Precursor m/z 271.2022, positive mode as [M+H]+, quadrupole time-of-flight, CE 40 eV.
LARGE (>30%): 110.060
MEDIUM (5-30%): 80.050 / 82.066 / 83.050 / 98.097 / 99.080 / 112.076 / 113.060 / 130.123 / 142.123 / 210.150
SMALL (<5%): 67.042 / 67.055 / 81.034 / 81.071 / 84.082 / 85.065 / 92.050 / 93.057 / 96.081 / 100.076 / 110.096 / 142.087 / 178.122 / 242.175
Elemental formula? C14H26N2O3
Annotated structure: COCC1(C(=O)N2CCC(C)C(OC)C2)CCNC1
